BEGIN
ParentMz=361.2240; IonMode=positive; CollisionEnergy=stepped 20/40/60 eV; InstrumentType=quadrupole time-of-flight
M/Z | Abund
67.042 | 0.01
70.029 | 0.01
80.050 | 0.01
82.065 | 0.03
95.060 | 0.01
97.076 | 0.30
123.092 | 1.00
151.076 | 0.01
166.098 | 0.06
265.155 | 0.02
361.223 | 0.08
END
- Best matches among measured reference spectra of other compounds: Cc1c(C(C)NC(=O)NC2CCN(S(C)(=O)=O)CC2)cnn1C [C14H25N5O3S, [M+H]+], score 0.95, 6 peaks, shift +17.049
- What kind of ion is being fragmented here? [M+H]+
- Monoisotopic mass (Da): 360.2161
- Molecular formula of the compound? C19H28N4O3
- Formula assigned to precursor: C19H29N4O3+
- Structure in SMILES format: COc1ccc(CCCNC(=O)NC(C)c2cnn(C)c2C)cc1OC
- Title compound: 1-[3-(3,4-dimethoxyphenyl)propyl]-3-[1-(1,5-dimethyl-1H-pyrazol-4-yl)ethyl]urea
